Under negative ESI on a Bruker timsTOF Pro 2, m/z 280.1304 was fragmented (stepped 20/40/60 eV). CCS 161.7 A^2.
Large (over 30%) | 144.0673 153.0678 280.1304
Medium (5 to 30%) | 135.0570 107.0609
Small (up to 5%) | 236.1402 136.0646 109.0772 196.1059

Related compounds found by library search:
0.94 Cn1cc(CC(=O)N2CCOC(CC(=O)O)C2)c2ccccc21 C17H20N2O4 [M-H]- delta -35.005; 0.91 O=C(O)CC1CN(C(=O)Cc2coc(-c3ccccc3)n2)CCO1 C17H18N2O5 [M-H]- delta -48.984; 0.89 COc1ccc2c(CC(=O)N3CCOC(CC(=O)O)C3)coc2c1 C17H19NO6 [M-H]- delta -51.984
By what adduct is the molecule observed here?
[M-H]-
Formulas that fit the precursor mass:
C13H19N3O4 (+0.4 ppm), C8H20ClN7O2 (+3.5 ppm), C11H24FN3S2 (-6.7 ppm); 17 CHNOPSFCl formulas within 10 ppm
Chemical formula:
C13H19N3O4
Product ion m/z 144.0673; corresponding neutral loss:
C7H8N2O
Equivalents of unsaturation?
6
Structure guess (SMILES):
OC(=O)CC1CN(C(=O)Cc2c(C)n[nH]c2C)CCO1
Assigned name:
2-{4-[2-(3,5-dimethyl-1H-pyrazol-4-yl)acetyl]morpholin-2-yl}acetic acid
